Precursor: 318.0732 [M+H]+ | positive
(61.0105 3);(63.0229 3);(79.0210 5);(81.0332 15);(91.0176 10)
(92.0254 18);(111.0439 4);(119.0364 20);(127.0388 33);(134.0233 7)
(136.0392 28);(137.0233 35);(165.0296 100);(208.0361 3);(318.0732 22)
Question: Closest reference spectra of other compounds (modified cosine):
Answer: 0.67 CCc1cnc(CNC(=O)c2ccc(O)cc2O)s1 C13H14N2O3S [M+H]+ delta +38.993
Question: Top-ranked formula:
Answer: C14H11N3O6
Question: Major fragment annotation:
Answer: 165.0296 C7H5N2O3+, 137.0233 C7H5O3+, 136.0392 C7H6NO2+
Question: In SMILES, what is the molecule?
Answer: O=C(NN=Cc1ccc(O)c([N+](=O)[O-])c1)c1cc(O)cc(O)c1
Question: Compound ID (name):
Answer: Neuraminidase-IN-1
Question: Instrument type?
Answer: Orbitrap ID-X
Question: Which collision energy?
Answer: NCE 20/30/60 merged
